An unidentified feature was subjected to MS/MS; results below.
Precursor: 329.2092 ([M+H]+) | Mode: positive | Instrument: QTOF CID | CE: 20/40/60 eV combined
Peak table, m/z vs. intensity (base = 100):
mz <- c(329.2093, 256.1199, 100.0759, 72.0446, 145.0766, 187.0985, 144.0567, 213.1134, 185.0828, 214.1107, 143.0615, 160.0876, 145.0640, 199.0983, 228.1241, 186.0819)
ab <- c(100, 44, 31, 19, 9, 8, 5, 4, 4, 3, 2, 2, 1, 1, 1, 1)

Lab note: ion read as [M+H]+, so M = 329.2092 - 1.0073 = 328.2019 Da.
At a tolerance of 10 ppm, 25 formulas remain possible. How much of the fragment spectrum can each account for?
C17H24N6O +2.3 ppm, 99%
C15H29N4O2P -2.7 ppm, 75%
C9H28N8O3S +4.3 ppm, 83%
C16H28N2O5 +6.4 ppm, 83%
C14H30F2N2O2S +7.1 ppm, 83%
Final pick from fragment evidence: C17H24N6O, at +2.3 ppm, RDBE 9.
Explained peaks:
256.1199 C13H14N5O+, loss of diethylamine (C4H11N)
187.0985 C10H11N4+, loss of C7H14N2O
144.0567 C8H6N3+, loss of C9H19N3O
100.0759 C5H10NO+, loss of C12H15N5
72.0446 C3H6NO+, loss of C14H19N5
The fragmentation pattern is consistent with CCN(CC)C(=O)N1CCN(c2nc(N)c3ccccc3n2)CC1, formula C17H24N6O.
